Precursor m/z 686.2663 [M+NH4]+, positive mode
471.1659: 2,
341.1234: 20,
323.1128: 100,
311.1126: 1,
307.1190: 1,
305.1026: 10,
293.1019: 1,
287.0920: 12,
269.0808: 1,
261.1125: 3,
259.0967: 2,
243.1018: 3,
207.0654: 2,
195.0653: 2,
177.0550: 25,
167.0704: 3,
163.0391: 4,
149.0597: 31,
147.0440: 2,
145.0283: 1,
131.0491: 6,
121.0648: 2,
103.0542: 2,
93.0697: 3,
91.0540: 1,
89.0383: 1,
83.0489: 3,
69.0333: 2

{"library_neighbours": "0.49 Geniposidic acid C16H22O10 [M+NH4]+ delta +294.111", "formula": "C31H40O16", "precursor_ion": "C31H44NO16+", "fragments": "323.1128 C16H19O7+, 177.0550 C10H9O3+, 149.0597 C9H9O2+", "diagnostic_ions": "163.0391 = caffeoyl acylium", "smiles": "COc1ccc(C=CC(=O)OC2C(C)OC(OC3C=C(CO)C4C(OC5OC(CO)C(O)C(O)C5O)OC=CC34)C(O)C2O)cc1O", "name": "Scropheanoside I", "instrument": "Orbitrap ID-X", "collision_energy": "merged NCE 15/20/60"}
